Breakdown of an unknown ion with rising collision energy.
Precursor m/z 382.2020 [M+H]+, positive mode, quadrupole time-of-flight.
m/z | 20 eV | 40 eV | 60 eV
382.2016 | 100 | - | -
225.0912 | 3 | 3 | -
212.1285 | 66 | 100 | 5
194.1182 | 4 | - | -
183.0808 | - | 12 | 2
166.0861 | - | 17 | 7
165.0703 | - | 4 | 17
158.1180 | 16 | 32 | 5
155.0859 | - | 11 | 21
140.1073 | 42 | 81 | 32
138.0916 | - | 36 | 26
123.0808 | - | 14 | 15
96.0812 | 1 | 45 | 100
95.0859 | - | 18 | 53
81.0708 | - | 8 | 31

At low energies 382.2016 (C23H28NO4+) dominates the spectrum; 96.0812 (C6H10N+) does so at high energies.
fragments	212.1285 C11H18NO3+, 183.0808 C13H11O+, 166.0861 C9H12NO2+, 165.0703 C13H9+, 158.1180 C8H16NO2+, 155.0859 C12H11+, 140.1073 C8H14NO+, 138.0916 C8H12NO+
formula	C23H27NO4
smiles	O=C(O)CCC1CCCN(C(=O)CCOc2ccccc2-c2ccccc2)C1
name	3-[1-(3-{[1,1'-biphenyl]-2-yloxy}propanoyl)piperidin-3-yl]propanoic acid
